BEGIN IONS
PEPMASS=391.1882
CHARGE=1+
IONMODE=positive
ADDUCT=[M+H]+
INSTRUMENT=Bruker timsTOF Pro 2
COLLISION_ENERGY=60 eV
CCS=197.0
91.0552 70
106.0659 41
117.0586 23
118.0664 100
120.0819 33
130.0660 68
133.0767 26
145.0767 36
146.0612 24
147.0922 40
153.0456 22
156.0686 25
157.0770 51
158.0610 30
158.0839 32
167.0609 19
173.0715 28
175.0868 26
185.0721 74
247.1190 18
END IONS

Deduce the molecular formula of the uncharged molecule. C21H22N6O2
Deduced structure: CCNC(=O)N1CCc2ccc(NC(=O)c3cn(-c4cccc(C)c4)nn3)cc21
